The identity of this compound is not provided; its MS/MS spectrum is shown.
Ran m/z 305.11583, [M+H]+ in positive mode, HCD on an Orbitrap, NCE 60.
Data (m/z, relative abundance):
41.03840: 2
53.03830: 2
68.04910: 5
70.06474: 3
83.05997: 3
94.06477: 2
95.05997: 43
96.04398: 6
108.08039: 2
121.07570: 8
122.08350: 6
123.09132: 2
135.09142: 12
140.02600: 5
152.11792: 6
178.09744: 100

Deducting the [M+H]+ adduct from the precursor gives 305.11583 - 1.0073 = 304.1086 Da.
Elemental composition C15H17ClN4O (-1.8 ppm, RDBE 9), picked from 29 formulas within 5 ppm.
Formulas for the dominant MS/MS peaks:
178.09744 C9H12N3O+, loss of C6H6ClN
152.11792 C8H14N3+, loss of C7H4ClNO
135.09142 C8H11N2+, loss of C7H7ClN2O
122.08350 C7H10N2+, loss of C8H8ClN2O
121.07570 C7H9N2+, loss of C8H9ClN2O
96.04398 C5H6NO+, loss of C10H12ClN3
95.05997 C5H7N2+, loss of C10H11ClN2O
70.06474 C4H8N+, loss of C11H10ClN3O
68.04910 C4H6N+, loss of C11H12ClN3O
Substructures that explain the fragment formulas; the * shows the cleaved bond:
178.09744 *C(=O)N1CC(Cn2cc(C)cn2)C1
152.11792 *N1CC(Cn2cc(C)cn2)C1
135.09142 *CC(C*)Cn1cc(C)cn1
96.04398 *CC1CN(C(*)=O)C1
Compound: c1cccc(Cl)c1NC(=O)N1CC(Cn2cc(C)cn2)C1; Formula: C15H17ClN4O
